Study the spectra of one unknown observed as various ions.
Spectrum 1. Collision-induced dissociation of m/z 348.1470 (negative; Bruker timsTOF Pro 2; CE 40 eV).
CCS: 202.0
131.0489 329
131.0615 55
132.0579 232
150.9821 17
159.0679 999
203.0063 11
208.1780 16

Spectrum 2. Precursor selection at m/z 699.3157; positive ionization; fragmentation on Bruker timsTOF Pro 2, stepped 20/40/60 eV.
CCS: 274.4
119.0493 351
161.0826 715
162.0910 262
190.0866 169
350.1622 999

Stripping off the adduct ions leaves 349.1543 from 348.1470 as [M-H]-; 349.1542 from 699.3157 as [2M+H]+.
Question: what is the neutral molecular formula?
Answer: C19H19N5O2
Question: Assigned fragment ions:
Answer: from the [2M+H]+ precursor, 350.1622 C19H20N5O2+, 190.0866 C11H12NO2+, 162.0910 C10H12NO+, 161.0826 C8H9N4+, 119.0493 C8H7O+
Question: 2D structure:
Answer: c1(-c2ccc(NC(=O)C(C)NC(=O)c3cccc(C)c3)cc2)nnc[nH]1
Question: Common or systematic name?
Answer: 2-[(3-methylphenyl)formamido]-N-[4-(4H-1,2,4-triazol-3-yl)phenyl]propanamide
